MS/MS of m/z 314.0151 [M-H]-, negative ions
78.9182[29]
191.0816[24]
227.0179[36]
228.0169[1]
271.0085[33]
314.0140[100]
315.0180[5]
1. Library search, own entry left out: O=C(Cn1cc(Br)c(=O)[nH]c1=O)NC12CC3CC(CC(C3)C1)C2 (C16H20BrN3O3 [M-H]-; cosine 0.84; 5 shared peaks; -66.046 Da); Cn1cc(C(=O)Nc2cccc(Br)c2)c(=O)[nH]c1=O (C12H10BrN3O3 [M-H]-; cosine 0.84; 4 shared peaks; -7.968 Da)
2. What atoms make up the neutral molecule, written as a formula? C11H14BrN3O3
3. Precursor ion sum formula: C11H13BrN3O3-
4. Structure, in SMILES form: CC1CC1CNC(=O)Cn1cc(Br)c(=O)[nH]c1=O
5. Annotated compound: 2-(5-bromo-2,4-dioxo-1,2,3,4-tetrahydropyrimidin-1-yl)-N-[(2-methylcyclopropyl)methyl]acetamide
6. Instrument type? Bruker timsTOF Pro 2
7. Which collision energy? 20 eV
8. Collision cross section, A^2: 231.0
